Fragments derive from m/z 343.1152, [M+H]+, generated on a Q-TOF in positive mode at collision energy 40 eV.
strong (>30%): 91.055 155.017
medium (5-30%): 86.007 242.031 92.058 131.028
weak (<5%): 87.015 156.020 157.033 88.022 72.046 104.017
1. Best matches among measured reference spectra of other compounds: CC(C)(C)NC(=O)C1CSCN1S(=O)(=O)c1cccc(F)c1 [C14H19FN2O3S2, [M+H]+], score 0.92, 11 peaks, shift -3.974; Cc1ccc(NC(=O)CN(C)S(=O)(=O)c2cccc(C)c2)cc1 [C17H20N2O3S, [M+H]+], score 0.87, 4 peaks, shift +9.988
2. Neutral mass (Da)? 342.1072
3. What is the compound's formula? C15H22N2O3S2
4. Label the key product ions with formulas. 242.031 C10H12NO2S2+; 155.017 C7H7O2S+; 131.028 C4H7N2OS+; 91.055 C7H7+; 87.015 C3H5NS+; 86.007 C3H4NS+
5. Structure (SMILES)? Cc1cccc(S(=O)(=O)N2CSCC2C(=O)NC(C)(C)C)c1
